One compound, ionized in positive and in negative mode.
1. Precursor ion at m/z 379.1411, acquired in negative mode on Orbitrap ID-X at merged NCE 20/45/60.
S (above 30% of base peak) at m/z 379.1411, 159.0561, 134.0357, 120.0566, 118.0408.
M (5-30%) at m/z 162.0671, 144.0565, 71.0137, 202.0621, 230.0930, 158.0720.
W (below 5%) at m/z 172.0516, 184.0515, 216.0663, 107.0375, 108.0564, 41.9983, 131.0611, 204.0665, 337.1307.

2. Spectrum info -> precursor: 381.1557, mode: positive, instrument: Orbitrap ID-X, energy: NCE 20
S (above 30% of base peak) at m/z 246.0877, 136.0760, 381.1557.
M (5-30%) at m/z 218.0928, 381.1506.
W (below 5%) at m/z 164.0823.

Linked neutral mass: 380.1484 from 379.1411 as [M-H]-; 380.1484 from 381.1557 as [M+H]+
formula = C20H20N4O4
fragments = from the [M-H]- precursor, 162.0671 C8H8N3O-; 159.0561 C9H7N2O-; 134.0357 C6H4N3O-; 120.0566 C6H6N3-; 118.0408 C6H4N3-
smiles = COc1ccccc1N1CC(C(=O)N2CCC(=O)Nc3ccncc32)CC1=O
name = 1-(2-methoxyphenyl)-4-{2-oxo-1H,2H,3H,4H,5H-pyrido[3,4-b][1,4]diazepine-5-carbonyl}pyrrolidin-2-one
